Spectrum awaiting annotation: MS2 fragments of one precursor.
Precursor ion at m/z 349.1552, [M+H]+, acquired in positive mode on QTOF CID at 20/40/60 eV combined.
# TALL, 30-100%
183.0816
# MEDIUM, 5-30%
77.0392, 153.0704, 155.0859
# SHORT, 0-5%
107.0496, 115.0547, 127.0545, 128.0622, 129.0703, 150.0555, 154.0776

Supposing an [M+H]+ ion, M works out to 349.1552 - 1.0073 = 348.1479 Da.
Formula: C21H20N2O3, +1.5 ppm, RDBE 13 (one of 69 candidates at 10 ppm).
Explaining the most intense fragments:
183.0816 C13H11O+, loss of C8H10N2O2
155.0859 C12H11+, loss of C9H10N2O3
154.0776 C12H10+, loss of C9H11N2O3
153.0704 C12H9+, loss of C9H12N2O3
107.0496 C7H7O+, loss of C14H14N2O2; hydroxybenzyl
77.0392 C6H5+, loss of C15H16N2O3; phenyl
Fragment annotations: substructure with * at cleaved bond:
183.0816 *Cc1ccc(Oc2ccccc2)cc1
107.0496 *Cc1ccc(O*)cc1
77.0392 *c1ccccc1
All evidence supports C21H20N2O3 with the connectivity Cc1cc(=O)c(C(=O)NCc2ccc(Oc3ccccc3)cc2)cn1C.
